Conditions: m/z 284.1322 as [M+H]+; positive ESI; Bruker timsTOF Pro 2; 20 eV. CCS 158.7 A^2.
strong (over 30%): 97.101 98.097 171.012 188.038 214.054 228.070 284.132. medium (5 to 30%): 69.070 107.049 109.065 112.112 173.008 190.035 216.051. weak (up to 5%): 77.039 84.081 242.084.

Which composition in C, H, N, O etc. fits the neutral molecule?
C14H21NO3S
SMILES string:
COc1cccc(S(=O)(=O)N2C(C)CCCC2C)c1
